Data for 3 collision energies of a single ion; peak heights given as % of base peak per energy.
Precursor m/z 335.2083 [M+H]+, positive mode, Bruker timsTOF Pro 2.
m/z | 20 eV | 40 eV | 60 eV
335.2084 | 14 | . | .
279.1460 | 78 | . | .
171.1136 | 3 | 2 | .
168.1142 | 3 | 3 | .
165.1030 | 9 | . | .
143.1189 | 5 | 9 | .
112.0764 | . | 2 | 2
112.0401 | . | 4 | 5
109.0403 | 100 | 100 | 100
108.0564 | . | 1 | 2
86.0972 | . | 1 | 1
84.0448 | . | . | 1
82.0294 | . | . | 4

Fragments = 279.1460 C13H19N4O3+; 109.0403 C5H5N2O+
Formula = C17H26N4O3
Smiles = CCCN(C(=O)c1cn(C(C)(C)C)nc1C)C1CC(=O)N(C)C1=O
